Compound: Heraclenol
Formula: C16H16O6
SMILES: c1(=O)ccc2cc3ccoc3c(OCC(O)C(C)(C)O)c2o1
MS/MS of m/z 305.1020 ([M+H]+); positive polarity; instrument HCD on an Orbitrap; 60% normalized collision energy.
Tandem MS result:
intense (>30%): [203.0343; 173.0237; 147.0441; 145.0285; 67.0540]
moderate (5-30%): [175.0394; 157.0285; 131.0491; 129.0334; 91.0540; 89.0383; 65.0383]
